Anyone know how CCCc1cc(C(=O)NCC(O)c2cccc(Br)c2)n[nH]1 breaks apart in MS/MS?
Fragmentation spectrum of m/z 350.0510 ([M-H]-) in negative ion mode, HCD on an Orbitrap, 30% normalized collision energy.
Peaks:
mass_to_charge 41.9981, ab 318, ann CNO-
mass_to_charge 78.9183, ab 241, ann Br-
mass_to_charge 84.0085, ab 81, ann C3H2NO2-
mass_to_charge 109.0765, ab 252, ann C6H9N2-
mass_to_charge 150.1028, ab 30, ann C8H12N3-
mass_to_charge 152.0822, ab 999, ann C7H10N3O-
mass_to_charge 164.0821, ab 37, ann C8H10N3O-
mass_to_charge 166.0978, ab 158, ann C8H12N3O-
mass_to_charge 194.0926, ab 750, ann C9H12N3O2-
mass_to_charge 196.9599, ab 48, ann C8H6BrO-
mass_to_charge 211.9710, ab 40, ann C8H7BrNO-
mass_to_charge 239.9659, ab 37, ann C9H7BrNO2-
mass_to_charge 332.0397, ab 59, ann C15H15BrN3O-
mass_to_charge 350.0504, ab 153, ann C15H17BrN3O2-
